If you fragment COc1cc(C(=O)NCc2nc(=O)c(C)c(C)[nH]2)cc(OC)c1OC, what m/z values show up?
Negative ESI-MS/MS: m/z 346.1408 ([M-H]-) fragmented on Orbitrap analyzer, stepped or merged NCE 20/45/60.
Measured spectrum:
# High
153.0184 / 346.1411 [C17H20N3O5-]
# Mid
123.0557 [C6H7N2O-] / 137.0236 / 150.0664 [C7H8N3O-] / 180.0418 / 316.0930 [C15H14N3O5-]
